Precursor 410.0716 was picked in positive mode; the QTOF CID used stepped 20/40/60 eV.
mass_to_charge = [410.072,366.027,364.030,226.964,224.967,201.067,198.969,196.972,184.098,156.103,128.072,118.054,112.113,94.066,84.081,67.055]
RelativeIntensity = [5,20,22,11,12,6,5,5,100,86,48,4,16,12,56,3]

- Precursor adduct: [M+H]+
- What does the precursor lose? C2H6O (ethanol) to 364.030
- Formula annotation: C17H20BrN3O4
- Best-matching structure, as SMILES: CCOC(=O)N1CCCC(C(=O)N2CC(=O)Nc3cc(Br)ccc32)C1
